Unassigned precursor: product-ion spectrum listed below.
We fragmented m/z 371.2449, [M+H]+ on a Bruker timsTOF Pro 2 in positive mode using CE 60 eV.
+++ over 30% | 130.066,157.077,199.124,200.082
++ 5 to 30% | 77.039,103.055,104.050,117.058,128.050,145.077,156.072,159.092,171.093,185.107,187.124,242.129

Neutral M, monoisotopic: 370.2369
From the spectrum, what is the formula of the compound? C21H30N4O2
Sum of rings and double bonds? 9
Output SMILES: CC(C)c1nn(-c2ccccc2)cc1CNC(=O)NCC1CCOC1(C)C
Which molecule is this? 1-[(2,2-dimethyloxolan-3-yl)methyl]-3-{[1-phenyl-3-(propan-2-yl)-1H-pyrazol-4-yl]methyl}urea
